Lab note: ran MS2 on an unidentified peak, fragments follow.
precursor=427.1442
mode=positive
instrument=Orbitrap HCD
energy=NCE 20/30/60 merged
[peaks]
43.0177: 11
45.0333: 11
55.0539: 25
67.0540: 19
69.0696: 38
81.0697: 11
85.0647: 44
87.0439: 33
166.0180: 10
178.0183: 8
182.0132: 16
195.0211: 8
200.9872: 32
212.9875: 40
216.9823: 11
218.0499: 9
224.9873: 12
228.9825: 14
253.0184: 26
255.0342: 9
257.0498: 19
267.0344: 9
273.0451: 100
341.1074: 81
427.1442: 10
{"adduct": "[M+H]+", "formula": "C22H28Cl2O4", "groups": "carboxylic acid, ketone, benzene ring, aryl chloride", "smiles": "CCCCC1(C2CCCC2)Cc2cc(OCCCC(=O)O)c(Cl)c(Cl)c2C1=O", "name": "DCPIB"}
